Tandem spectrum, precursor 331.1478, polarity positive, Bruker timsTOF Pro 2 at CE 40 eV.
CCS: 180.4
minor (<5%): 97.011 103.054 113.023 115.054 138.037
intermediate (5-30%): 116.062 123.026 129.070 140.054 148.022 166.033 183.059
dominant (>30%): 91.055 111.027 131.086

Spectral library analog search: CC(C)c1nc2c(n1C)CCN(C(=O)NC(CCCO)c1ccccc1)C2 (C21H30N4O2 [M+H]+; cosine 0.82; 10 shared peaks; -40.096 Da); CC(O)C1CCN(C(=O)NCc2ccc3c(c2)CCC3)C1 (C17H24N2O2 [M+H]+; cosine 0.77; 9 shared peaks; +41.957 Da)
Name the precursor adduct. [M+H]+
Formula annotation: C18H22N2O2S
Q: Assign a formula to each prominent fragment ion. 183.059 C8H11N2OS+, 166.033 C8H8NOS+, 140.054 C7H10NS+, 131.086 C10H11+, 129.070 C10H9+, 123.026 C7H7S+, 111.027 C6H7S+, 91.055 C7H7+
Key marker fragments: 91.055 = benzyl/tropylium
Structure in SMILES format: O=C(NC(CCCO)c1ccccc1)N1CCc2sccc2C1
